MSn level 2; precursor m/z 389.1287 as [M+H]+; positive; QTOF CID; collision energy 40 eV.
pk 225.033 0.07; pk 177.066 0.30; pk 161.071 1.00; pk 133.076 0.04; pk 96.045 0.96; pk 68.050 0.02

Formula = C18H20N4O4S
Smiles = Cn1c(=O)n(C)c2cc(S(=O)(=O)N3CCC(Oc4cccnc4)C3)ccc21
